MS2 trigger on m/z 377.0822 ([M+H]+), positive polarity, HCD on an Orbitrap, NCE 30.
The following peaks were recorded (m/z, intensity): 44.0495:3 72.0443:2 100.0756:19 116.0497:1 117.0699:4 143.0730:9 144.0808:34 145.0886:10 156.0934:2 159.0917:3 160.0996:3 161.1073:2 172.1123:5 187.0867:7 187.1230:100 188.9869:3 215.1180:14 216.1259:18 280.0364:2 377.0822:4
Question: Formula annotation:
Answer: C19H18Cl2N2O2
Question: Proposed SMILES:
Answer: CC(Oc1ccc(Cl)cc1Cl)C(=O)NN=C1CCCc2ccccc21
